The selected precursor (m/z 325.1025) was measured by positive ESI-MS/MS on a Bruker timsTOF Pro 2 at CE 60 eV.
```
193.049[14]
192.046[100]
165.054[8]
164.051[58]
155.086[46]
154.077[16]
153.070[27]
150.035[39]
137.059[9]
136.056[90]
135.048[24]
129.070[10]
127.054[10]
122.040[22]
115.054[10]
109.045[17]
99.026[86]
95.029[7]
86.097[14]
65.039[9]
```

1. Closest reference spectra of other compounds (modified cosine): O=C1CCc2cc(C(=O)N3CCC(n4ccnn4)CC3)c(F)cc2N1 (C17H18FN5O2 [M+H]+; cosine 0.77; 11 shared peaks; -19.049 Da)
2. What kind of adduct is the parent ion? [M+H]+
3. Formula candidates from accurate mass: C9H17ClN6O5 (+1.0 ppm), C15H17FN2O3S (+2.6 ppm), C12H21ClF4OS (+4.5 ppm), C12H21O8P (-6.7 ppm); 77 CHNOPSFCl formulas within 10 ppm
4. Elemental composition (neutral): C15H17FN2O3S
5. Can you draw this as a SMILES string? O=C1CCc2cc(C(=O)NCC3(O)CCSC3)c(F)cc2N1
